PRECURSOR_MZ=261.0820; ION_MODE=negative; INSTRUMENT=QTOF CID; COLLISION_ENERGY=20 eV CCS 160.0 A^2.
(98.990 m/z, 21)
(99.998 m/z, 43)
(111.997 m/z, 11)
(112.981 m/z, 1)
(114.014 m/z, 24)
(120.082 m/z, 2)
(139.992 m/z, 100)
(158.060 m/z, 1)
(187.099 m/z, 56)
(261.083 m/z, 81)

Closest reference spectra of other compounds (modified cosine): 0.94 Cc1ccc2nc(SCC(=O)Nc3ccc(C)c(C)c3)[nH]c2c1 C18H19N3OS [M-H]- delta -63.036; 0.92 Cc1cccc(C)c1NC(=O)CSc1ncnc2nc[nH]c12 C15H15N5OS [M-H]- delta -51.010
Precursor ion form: [M-H]-
Possible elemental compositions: C12H14N4OS (+1.7 ppm), C9H12F2N4O3 (+5.8 ppm), C13H15N2O2P (+8.2 ppm), C14H12F2N2O (-9.5 ppm); 23 CHNOPSFCl formulas within 10 ppm
Which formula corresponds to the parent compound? C12H14N4OS
What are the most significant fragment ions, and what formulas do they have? 139.992 C4H2N3OS-, 114.014 C3H4N3S-, 99.998 C2H2N3S-
How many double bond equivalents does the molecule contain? 8
Putative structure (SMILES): Cc1ccc(C)c(NC(=O)CSc2nnc[nH]2)c1
